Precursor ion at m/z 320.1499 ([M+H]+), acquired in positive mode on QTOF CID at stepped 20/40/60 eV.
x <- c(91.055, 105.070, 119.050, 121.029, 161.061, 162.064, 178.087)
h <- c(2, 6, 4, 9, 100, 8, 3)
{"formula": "C17H21NO5", "smiles": "C=CCOc1ccc(C(=O)NC2(CC(=O)O)CCOCC2)cc1"}
